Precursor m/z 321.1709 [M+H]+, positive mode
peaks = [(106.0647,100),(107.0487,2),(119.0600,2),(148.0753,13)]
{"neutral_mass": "320.1637", "formula": "C19H20N4O", "groups": "amide; tertiary amine; benzene ring; imidazole", "smiles": "CC(=O)Nc1ccc(CN2CC(n3cnc4ccccc43)C2)cc1", "instrument": "Orbitrap ID-X", "collision_energy": "NCE 60%"}
